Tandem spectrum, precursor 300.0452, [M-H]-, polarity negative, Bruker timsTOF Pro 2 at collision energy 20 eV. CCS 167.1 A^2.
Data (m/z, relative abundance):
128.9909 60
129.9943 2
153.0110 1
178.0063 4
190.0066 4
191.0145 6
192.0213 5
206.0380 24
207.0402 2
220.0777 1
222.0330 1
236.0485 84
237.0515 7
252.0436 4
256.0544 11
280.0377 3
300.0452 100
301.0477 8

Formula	C13H13ClFNO4
Groups	carboxylic acid; amide; benzene ring; aryl fluoride; aryl chloride
Smiles	O=C(NC1(C(=O)O)CCOCC1)c1cc(Cl)ccc1F
Name	4-(5-chloro-2-fluorobenzamido)oxane-4-carboxylic acid
